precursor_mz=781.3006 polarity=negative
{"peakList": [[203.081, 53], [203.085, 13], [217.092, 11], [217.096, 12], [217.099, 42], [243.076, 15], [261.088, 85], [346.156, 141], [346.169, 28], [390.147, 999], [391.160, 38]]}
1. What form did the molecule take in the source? [2M-H]-
2. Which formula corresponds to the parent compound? C22H21N3O4
3. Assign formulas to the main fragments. 390.147 C22H20N3O4-; 346.156 C21H20N3O2-; 261.088 C13H13N2O4-; 217.099 C12H13N2O2-; 203.081 C11H11N2O2-
4. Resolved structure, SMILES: O=C(NC(Cc1c[nH]c2ccccc12)C(=O)O)c1ccc(N2CCCC2=O)cc1
5. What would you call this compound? (2S)-3-(1H-indol-3-yl)-2-{[4-(2-oxopyrrolidin-1-yl)phenyl]formamido}propanoic acid
6. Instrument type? Bruker timsTOF Pro 2
7. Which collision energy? 20/40/60 eV combined
8. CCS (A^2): 263.5
